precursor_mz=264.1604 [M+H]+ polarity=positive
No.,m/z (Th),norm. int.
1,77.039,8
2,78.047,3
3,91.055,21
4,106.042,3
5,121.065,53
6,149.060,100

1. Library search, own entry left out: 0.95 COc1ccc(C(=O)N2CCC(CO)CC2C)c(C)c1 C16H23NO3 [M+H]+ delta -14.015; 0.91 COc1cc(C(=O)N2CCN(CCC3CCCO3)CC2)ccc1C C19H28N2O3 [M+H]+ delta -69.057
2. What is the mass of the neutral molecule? 263.1521
3. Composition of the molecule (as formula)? C15H21NO3
4. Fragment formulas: 149.060 C9H9O2+, 121.065 C8H9O+, 91.055 C7H7+, 77.039 C6H5+
5. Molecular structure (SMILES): COCC1CCC1NC(=O)c1ccc(OC)cc1C
6. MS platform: Bruker timsTOF Pro 2
7. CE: 40 eV
8. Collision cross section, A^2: 160.5
